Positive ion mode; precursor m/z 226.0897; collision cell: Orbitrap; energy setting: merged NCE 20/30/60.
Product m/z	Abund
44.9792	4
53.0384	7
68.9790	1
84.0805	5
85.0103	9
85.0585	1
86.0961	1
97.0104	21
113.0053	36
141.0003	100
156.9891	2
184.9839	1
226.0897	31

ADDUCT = [M+H]+
FORMULA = C11H15NO2S
FRAGMENTS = 141.0003 C6H5O2S+, 113.0053 C5H5OS+, 97.0104 C5H5S+
SMILES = s1c(CN2CCCCC2)ccc1C(=O)O
